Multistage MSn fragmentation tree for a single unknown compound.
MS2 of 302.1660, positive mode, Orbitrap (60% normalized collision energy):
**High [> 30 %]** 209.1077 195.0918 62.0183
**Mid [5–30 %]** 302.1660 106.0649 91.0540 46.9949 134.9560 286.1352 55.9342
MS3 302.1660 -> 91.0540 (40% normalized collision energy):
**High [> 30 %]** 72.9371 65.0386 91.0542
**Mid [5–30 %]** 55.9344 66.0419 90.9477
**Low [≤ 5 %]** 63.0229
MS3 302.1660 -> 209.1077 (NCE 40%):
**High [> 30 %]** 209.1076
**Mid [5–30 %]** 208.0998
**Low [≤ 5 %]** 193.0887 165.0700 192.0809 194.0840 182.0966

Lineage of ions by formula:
C20H20N3+ -(C6H7N)-> C14H13N2+
1. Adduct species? [M+H]+
2. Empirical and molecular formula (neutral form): C20H19N3
3. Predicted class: Benzene and substituted derivatives / Diphenylmethanes
4. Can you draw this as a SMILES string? CC1=CC(=C(c2ccc(N)cc2)c2ccc(N)cc2)C=CC1=N
